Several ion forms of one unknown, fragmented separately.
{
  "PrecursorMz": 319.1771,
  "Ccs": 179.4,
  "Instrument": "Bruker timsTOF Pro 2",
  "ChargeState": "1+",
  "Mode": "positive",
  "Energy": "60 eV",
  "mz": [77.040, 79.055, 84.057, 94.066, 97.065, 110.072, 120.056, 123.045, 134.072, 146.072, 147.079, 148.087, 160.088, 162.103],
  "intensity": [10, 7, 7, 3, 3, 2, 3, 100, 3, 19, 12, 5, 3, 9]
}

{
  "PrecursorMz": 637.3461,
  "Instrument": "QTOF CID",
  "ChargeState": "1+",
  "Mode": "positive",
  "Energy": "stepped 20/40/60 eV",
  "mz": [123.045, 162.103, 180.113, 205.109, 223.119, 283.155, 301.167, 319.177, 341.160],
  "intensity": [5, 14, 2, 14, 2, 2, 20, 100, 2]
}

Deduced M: 318.1698 from 319.1771 as [M+H]+; 318.1694 from 637.3461 as [2M+H]+.
formula: C16H22N4O3
fragments: from the [2M+H]+ precursor, 319.177 C16H23N4O3+; 301.167 C16H21N4O2+; 205.109 C10H13N4O+; 162.103 C9H12N3+; 123.045 C7H7O2+
smiles: Cc1cc(C(=O)NCC2CC(c3nncn3C)CC2O)oc1C
